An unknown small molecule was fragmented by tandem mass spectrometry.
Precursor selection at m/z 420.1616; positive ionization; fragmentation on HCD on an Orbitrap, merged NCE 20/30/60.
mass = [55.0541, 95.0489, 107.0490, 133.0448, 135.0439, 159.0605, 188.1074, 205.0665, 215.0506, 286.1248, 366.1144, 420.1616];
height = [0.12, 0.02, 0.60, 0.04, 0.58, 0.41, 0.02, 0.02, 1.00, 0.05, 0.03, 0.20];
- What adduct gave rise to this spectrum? [M+H]+
- Neutral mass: 419.1533
- Which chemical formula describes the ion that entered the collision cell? C25H23FNO4+
- What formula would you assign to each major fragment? 215.0506 C13H8FO2+, 135.0439 C8H7O2+, 107.0490 C7H7O+
- What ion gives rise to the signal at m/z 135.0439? C8H7O2+
- Which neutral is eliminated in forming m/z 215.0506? C12H15NO2
- Composition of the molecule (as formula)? C25H22FNO4
- How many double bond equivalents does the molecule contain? 15
- What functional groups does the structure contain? carboxylic acid, amide, benzene ring, aryl fluoride
- Deduced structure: C1(CN(Cc2ccc(C(=O)O)cc2)C(=O)c2ccc(Oc3ccccc3F)cc2)CC1
